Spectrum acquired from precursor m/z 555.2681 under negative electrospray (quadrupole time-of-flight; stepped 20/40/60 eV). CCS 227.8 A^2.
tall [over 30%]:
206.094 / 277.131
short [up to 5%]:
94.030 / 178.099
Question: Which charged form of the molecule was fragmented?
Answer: [2M-H]-
Question: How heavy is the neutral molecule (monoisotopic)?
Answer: 278.1379
Question: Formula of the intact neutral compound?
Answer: C13H18N4O3
Question: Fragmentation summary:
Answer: 277.131 C13H17N4O3-; 206.094 C10H12N3O2-; 94.030 C5H4NO-
Question: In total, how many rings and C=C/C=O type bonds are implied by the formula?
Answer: 7
Question: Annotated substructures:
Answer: amide, urea, pyridine, piperazine
Question: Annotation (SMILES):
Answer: CCNC(=O)N1CCN(C(=O)c2cc[nH]c(=O)c2)CC1
